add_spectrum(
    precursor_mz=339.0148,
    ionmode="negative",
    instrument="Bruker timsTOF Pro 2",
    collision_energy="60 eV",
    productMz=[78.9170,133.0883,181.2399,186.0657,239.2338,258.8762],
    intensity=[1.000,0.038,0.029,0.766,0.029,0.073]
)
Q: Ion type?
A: [M-H]-
Q: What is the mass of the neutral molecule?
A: 340.0223
Q: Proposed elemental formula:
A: C14H14BrFN2O2
Q: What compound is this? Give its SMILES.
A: Cc1noc(C)c1NC(=O)CCc1cccc(F)c1Br
Q: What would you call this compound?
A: 3-(2-bromo-3-fluorophenyl)-N-(3,5-dimethyl-1,2-oxazol-4-yl)propanamide
